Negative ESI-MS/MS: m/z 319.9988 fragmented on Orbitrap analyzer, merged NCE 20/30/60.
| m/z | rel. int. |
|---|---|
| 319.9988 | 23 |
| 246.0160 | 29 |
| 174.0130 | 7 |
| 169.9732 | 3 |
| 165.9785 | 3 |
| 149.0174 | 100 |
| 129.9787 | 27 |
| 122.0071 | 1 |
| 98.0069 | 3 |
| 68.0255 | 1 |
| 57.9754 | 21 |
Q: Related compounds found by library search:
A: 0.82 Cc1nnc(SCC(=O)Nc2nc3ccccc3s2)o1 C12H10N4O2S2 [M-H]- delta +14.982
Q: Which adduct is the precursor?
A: [M-H]-
Q: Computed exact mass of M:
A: 321.0064
Q: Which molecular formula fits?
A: C13H11N3OS3
Q: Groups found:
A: amide, thioether, benzene ring, thiazole
Q: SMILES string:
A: Cc1csc(SCC(=O)Nc2nc3ccccc3s2)n1
